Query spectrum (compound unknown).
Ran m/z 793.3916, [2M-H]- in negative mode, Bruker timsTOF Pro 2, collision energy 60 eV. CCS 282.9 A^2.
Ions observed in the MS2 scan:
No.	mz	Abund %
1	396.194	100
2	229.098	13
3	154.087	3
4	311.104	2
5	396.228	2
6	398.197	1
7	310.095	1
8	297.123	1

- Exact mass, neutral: 397.2002
- Molecular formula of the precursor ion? C44H53N6O8-
- Key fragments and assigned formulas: 396.194 C22H26N3O4-, 229.098 C13H13N2O2-
- What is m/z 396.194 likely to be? C22H26N3O4-
- MolecularFormula: C22H27N3O4
- What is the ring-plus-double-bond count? 11
- Anyone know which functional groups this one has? amide; lactam; methoxy; benzene ring; pyridine
- What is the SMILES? C1C(C(=O)Nc2cccc(-c3cc(OC)cc(OC)c3)n2)CC(=O)N1C(C)(C)C
